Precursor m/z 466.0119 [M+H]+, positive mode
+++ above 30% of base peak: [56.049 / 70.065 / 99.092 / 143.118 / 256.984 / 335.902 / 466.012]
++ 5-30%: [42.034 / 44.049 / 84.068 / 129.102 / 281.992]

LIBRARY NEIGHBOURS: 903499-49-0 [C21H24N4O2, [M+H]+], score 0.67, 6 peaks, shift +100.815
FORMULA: C19H21Br2N3O
FRAGMENTS: 335.902 C13H8Br2N+, 256.984 C13H8BrN+, 143.118 C7H15N2O+, 129.102 C6H13N2O+, 99.092 C5H11N2+, 84.068 C4H8N2+, 70.065 C4H8N+, 56.049 C3H6N+
CLASS: Benzenoids > Benzene and substituted derivatives > Biphenyls and derivatives
GROUPS: alcohol; secondary amine; tertiary amine; benzene ring; indole; piperazine; aryl bromide
SMILES: OC(CN1CCNCC1)Cn1c2ccc(Br)cc2c2cc(Br)ccc21
INSTRUMENT: Orbitrap ID-X, MSn scans merged into one pseudo-MS2
COLLISION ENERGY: NCE 20/40/45/60 merged
